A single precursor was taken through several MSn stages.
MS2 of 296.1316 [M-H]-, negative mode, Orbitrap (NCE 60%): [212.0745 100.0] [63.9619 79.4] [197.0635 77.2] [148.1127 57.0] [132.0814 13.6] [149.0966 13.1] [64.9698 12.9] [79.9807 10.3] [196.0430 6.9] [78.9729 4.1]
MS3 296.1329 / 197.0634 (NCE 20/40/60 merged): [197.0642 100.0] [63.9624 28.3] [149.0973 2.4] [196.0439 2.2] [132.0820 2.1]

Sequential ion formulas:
C15H22NO3S-, minus C5H9NO gives C10H13O2S-
Question: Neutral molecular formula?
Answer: C15H23NO3S
Question: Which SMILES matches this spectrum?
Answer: CC(C)(C)c1ccc(S(=O)(=O)NCC2(O)CCC2)cc1
